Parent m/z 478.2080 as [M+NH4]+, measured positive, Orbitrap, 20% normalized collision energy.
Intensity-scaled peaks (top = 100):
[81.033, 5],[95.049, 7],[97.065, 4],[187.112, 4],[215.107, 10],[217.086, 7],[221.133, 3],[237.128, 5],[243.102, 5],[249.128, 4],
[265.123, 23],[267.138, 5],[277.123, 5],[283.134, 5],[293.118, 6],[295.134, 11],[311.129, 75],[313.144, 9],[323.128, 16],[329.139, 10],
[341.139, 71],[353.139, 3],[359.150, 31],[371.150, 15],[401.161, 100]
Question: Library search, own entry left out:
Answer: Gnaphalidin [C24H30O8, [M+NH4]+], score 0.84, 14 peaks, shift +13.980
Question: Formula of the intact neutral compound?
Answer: C24H28O9
Question: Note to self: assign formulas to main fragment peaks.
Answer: 401.161 C22H25O7+, 359.150 C20H23O6+, 341.139 C20H21O5+, 323.128 C20H19O4+, 311.129 C19H19O4+
Question: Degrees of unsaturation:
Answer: 11
Question: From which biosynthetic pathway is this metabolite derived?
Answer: Terpenoids > Diterpenoids
Question: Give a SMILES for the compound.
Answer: CC(=O)OCC12C(=O)CC(C)C3(CC(c4ccoc4)OC3=O)C1CCC(OC(C)=O)C21CO1
Question: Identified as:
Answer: Teucryeminone
Question: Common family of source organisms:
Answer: Lamiaceae
